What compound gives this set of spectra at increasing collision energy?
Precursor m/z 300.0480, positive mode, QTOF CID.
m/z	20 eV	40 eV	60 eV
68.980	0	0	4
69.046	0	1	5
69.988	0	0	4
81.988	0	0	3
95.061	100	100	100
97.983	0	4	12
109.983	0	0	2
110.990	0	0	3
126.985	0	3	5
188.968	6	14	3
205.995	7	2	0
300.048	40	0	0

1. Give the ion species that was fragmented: [M+H]+
2. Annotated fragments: 188.968 C6H5O3S2+, 95.061 C5H7N2+
3. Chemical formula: C11H13N3O3S2
4. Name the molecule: N-[(1R)-1-(1H-imidazol-2-yl)ethyl]-5-methanesulfonylthiophene-2-carboxamide
5. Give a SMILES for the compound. CC(NC(=O)c1ccc(S(C)(=O)=O)s1)c1ncc[nH]1
